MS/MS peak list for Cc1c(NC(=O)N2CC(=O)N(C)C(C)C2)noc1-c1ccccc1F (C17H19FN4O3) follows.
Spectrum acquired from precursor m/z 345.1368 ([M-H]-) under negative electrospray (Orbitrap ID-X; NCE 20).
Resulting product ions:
345.137, 90
325.130, 10
310.107, 9
284.104, 20
191.062, 7
180.077, 6
127.087, 15
41.998, 100
